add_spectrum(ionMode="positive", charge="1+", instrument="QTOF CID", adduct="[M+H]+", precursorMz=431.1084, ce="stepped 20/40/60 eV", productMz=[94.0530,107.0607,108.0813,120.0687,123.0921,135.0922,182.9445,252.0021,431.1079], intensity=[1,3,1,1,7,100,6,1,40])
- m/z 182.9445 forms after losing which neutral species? C13H20N4O
- What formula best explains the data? C20H23BrN4O2
- Which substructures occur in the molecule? amide; benzene ring; pyrrolidine; imidazole; aryl bromide
- Suggested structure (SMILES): O=C(NCc1cnc2n1CCCC2)C1CCCN1C(=O)c1ccc(Br)cc1
